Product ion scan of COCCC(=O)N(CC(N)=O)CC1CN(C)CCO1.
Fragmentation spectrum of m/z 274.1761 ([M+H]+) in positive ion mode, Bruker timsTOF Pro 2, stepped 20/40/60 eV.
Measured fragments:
mz | RelativeIntensity (%) | ion
112.076 | 100 | C6H10NO+
229.155 | 44 | C11H21N2O3+
100.076 | 44 | C5H10NO+
274.176 | 37 | C12H24N3O4+
257.150 | 31 | C12H21N2O4+
188.140 | 29 | C8H18N3O2+
225.124 | 22 | C11H17N2O3+
158.082 | 22 | C7H12NO3+
114.091 | 16 | C6H12NO+
197.129 | 12 | C10H17N2O2+
100.040 | 10 | C4H6NO2+
84.081 | 7 | C5H10N+
181.135 | 7 | C10H17N2O+
143.119 | 6 | C7H15N2O+
88.076 | 5 | C4H10NO+
72.080 | 4 | C4H10N+
70.065 | 3 | C4H8N+
82.065 | 3 | C5H8N+
213.160 | 3 | C11H21N2O2+
85.052 | 3 | C4H7NO+
